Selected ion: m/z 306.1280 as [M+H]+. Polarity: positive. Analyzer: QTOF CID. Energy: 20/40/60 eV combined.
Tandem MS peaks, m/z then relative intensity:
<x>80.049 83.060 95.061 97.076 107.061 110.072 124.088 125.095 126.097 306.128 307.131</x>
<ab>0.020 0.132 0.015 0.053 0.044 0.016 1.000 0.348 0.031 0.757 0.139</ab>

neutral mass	305.1198
formula	C15H19N3O2S
groups	sulfonamide, benzene ring, pyrazole
smiles	Cc1nn(C)c(NS(=O)(=O)c2ccc3c(c2)CCC3)c1C
